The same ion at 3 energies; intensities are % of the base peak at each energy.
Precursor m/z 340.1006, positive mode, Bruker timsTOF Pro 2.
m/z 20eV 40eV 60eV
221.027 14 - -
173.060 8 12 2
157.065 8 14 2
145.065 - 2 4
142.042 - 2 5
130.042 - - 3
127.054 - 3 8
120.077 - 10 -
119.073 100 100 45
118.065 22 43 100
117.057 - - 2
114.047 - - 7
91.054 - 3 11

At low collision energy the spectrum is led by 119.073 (C8H9N+); at high energy, 118.065 (C8H8N+) takes over.
adduct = [M+H]+
fragments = 221.027 C11H9O3S+, 157.065 C11H9O+, 119.073 C8H9N+, 118.065 C8H8N+, 91.054 C7H7+
formula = C19H17NO3S
smiles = COc1ccc(S(=O)(=O)N2CCc3ccccc32)c2ccccc12
